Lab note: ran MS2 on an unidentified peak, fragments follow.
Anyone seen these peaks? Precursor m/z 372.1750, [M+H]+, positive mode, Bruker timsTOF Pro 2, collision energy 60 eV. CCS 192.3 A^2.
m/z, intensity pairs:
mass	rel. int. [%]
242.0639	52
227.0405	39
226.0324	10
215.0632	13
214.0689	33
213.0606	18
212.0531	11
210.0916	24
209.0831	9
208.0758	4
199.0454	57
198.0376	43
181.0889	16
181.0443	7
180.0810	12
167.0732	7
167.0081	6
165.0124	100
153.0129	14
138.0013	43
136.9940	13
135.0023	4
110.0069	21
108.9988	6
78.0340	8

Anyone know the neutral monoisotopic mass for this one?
371.1667
PRECURSOR_FORMULA:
C20H26N3O2S+
Q: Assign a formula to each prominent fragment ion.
242.0639 C14H12NOS+, 199.0454 C12H9NS+, 198.0376 C12H8NS+
Looking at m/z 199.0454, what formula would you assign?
C12H9NS+
m/z 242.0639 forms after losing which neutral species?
C6H14N2O
Elemental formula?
C20H25N3O2S
In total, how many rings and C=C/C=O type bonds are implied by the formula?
10
Groups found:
amide, benzene ring, pyridine
Please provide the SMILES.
CCNC(=O)CN(CC)C(=O)c1cccnc1Sc1ccc(C)cc1C
